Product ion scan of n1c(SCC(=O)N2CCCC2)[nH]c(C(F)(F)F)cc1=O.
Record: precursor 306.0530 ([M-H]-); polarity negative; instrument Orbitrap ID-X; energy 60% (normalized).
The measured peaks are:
{41.9979, 34} (CNO-); {57.9750, 72}; {92.9948, 19}; {160.9956, 53}; {163.0111, 100}; {166.9770, 32}; {206.9829, 73}; {207.9911, 10}
